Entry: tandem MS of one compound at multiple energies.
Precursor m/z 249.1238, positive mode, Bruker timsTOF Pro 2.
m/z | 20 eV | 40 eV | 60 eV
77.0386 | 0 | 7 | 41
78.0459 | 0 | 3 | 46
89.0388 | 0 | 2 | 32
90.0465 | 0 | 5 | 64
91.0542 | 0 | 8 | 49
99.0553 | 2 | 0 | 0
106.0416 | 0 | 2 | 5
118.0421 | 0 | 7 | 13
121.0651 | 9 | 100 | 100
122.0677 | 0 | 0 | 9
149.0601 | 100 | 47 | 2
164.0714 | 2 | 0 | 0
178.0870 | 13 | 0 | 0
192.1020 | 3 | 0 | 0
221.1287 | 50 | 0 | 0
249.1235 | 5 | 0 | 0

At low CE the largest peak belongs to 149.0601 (C9H9O2+); by high CE, 121.0651 (C8H9O+) is largest.
Adduct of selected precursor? [M+H]+. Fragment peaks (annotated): 221.1287 C12H17N2O2+; 178.0870 C10H12NO2+; 149.0601 C9H9O2+; 121.0651 C8H9O+; 118.0421 C8H6O+; 91.0542 C7H7+; 90.0465 C7H6+; 89.0388 C7H5+. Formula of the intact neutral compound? C13H16N2O3. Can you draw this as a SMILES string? COC(=O)c1ccc(CN2CCNC(=O)C2)cc1. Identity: methyl 4-[(3-oxopiperazin-1-yl)methyl]benzoate.
